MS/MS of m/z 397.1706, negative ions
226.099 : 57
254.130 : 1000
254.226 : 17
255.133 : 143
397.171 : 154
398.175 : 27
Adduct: [M-H]-
Neutral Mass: 398.1776
Candidate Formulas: C12H28FN8O2PS (+0.3 ppm), C21H26N4O2S (+0.6 ppm), C11H27N8O6P (-3.1 ppm), C13H25ClF2N8O2 (+5.5 ppm), C13H22F4N8O2 (-5.8 ppm); 103 CHNOPSFCl formulas within 10 ppm
Formula: C21H26N4O2S
Groups: urea, benzene ring, pyrrolidine
Smiles: O=C(Nc1nnc(C2CCOCC2)s1)N1CC(c2ccccc2)C2(CCC2)C1
Instrument: Bruker timsTOF Pro 2
Collision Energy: 40 eV
Ccs: 209.9
